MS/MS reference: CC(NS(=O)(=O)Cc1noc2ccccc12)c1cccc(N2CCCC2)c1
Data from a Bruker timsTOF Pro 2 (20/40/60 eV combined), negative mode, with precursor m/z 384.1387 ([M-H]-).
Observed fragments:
mz:384.1390 int:0.82
mz:336.1693 int:0.06
mz:320.1771 int:1.00
mz:292.1704 int:0.30
mz:132.0454 int:0.04
mz:118.0423 int:0.13
mz:118.0300 int:0.33
mz:117.0338 int:0.12
mz:106.0423 int:0.18
mz:93.0349 int:0.05
mz:63.9624 int:0.03
